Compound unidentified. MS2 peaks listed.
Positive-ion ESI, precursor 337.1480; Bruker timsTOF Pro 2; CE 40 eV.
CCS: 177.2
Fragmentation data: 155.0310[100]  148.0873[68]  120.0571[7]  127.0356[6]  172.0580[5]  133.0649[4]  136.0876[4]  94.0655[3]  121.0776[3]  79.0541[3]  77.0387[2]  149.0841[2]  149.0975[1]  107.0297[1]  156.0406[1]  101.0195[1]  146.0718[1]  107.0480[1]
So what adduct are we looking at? [M+H]+. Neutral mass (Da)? 336.1398. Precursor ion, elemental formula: C16H19F2N4O2+. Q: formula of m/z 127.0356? C7H5F2+. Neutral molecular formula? C16H18F2N4O2. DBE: 9. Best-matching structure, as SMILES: Cc1ccc(F)c(C(=O)NCC2CC(c3nnc[nH]3)CC2O)c1F.
